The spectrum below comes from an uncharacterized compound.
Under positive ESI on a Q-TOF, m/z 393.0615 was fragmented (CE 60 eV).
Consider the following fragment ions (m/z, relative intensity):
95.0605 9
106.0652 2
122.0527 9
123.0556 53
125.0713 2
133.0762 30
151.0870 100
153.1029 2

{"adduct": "[M+H]+", "formula": "C18H18BrFN2O2", "groups": "amide; benzene ring; pyridine; aryl fluoride; aryl bromide", "smiles": "CC(CC(=O)N1CCCc2cc[nH]c(=O)c21)c1ccc(F)c(Br)c1"}
